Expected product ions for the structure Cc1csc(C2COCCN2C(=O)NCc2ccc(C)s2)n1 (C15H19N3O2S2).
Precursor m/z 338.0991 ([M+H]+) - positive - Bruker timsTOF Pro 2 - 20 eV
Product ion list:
**High** 100.022,111.027,185.075
**Mid** 86.060,113.022,187.071,211.054,228.081
**Low** 240.081,338.100
